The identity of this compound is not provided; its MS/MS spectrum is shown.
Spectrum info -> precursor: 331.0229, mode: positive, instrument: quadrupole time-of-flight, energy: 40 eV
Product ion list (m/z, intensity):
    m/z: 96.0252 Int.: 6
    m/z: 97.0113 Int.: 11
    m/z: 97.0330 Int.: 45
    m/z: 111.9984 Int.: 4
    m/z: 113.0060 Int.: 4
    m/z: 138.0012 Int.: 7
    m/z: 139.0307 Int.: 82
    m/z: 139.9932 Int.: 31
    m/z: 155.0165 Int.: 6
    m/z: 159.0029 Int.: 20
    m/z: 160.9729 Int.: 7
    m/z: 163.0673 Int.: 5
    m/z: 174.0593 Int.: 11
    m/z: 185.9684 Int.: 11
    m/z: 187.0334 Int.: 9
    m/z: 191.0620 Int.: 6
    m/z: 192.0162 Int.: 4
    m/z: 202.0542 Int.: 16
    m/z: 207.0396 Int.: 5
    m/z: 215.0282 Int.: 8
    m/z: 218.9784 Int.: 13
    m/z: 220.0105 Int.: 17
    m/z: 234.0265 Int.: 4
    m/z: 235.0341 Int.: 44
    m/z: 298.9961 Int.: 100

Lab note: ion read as [M+H]+, so M = 331.0229 - 1.0073 = 330.0156 Da.
Accurate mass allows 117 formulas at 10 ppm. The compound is C12H11FN2O4S2 (+3.6 ppm, 8 rings plus double bonds).
Assigned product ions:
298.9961 C11H8FN2O3S2+, loss of methanol (CH4O)
218.9784 C7H7O4S2+, loss of C5H5FN2
160.9729 C5H5O2S2+, loss of C7H7FN2O2
159.0029 C5H4FN2OS+, loss of C7H8O3S
139.9932 C6H4O2S+, loss of C6H8FN2O2S
This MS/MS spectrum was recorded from COC(=O)c1scc(C)c1S(=O)(=O)Nc1ccncc1F, which has the formula C12H11FN2O4S2.
